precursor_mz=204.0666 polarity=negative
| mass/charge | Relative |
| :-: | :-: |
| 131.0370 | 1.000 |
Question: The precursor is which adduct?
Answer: [M-H]-
Question: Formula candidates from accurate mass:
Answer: C11H11NO3 (-0.1 ppm), C9H13F2NS (+1.0 ppm), C6H12ClN5O (+4.1 ppm); 4 CHNOPSFCl formulas within 5 ppm
Question: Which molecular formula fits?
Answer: C11H11NO3
Question: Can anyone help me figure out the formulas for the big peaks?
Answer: 131.0370 C8H5NO-
Question: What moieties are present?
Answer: carboxylic acid, benzene ring, indole
Question: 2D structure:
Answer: c1ccc(OCC)c2cc(C(=O)O)[nH]c12
Question: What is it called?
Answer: 4-Ethoxy-1H-indole-2-carboxylic acid
Question: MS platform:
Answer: Orbitrap ID-X
Question: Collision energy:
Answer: 60% (normalized)
